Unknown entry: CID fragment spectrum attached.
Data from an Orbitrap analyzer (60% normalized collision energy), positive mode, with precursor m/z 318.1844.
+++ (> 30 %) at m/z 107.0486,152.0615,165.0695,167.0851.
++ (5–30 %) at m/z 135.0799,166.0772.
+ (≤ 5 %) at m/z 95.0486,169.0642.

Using [M+H]+, the arithmetic 318.1844 - 1.0073 gives 317.1771 Da for M.
Neutral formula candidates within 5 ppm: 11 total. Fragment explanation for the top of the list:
C12H21F2N7O -1.4 ppm, 99%
C15H20FN7 +2.2 ppm, 66%
C22H23NO -2.7 ppm, 100%
Fragment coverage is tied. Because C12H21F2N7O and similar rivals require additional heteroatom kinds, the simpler C22H23NO is chosen (-2.7 ppm; RDBE 12).
Subformula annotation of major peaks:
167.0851 C13H11+, loss of C9H13NO
166.0772 C13H10+, loss of C9H14NO
165.0695 C13H9+, loss of C9H15NO
135.0799 C9H11O+, loss of C13H13N
107.0486 C7H7O+, loss of C15H17N; hydroxybenzyl
Bond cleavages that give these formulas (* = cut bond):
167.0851 *C(c1ccccc1)c1ccccc1
166.0772 *C(c1ccccc1)c1ccccc1
165.0695 *C(c1ccccc1)c1ccccc1
135.0799 *Cc1ccc(OCC)cc1
Correct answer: CCOc1ccc(CNC(c2ccccc2)c2ccccc2)cc1 with formula C22H23NO
